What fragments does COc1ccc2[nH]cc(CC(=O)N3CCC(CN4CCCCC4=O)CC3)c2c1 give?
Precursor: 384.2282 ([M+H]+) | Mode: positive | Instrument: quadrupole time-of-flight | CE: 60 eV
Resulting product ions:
Ion m/z,RelativeIntensity [%],Ion
84.081,12,C5H10N+
98.097,54,C6H12N+
100.076,3,C5H10NO+
112.076,8,C6H10NO+
117.058,22,C8H7N+
145.053,50,C9H7NO+
160.076,100,C10H10NO+
180.139,6,C11H18NO+
188.070,2,C11H10NO2+
197.165,3,C11H21N2O+
CCS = 191.9
